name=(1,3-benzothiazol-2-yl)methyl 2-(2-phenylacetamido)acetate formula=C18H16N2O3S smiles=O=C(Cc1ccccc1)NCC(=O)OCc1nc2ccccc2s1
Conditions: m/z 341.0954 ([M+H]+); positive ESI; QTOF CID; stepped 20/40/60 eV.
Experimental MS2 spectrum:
strong (>30%): 148.022
medium (5-30%): 341.096 104.050 150.019
weak (<5%): 278.121 139.022 166.033 223.052 266.064 91.054 238.068 121.011
